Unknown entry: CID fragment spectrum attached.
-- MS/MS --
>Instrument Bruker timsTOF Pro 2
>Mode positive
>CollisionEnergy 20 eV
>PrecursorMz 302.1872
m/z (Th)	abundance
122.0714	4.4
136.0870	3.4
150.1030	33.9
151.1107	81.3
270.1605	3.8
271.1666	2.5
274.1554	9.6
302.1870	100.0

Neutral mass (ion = [M+H]+): 302.1872 - 1.0073 = 301.1799 Da.
Of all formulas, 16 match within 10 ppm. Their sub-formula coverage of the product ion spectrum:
C10H23N9S +0.7 ppm, 89%
C17H23N3O2 +3.0 ppm, 98%
C12H24ClN7 +5.8 ppm, 89%
C10H20FN9O +8.1 ppm, 90%
The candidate C17H23N3O2 wins on explained fragment intensity; error +3.0 ppm, RDBE 8.
Product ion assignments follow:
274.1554 C15H20N3O2+, loss of ethylene (C2H4)
270.1605 C16H20N3O+, loss of methanol (CH4O)
150.1030 C8H12N3+, loss of C9H12O2
136.0870 C7H10N3+, loss of C10H14O2
122.0714 C6H8N3+, loss of C11H16O2
ID: CCc1ccc(OCc2nnc(C3CCC3)n2C)c(OC)c1  FORMULA: C17H23N3O2
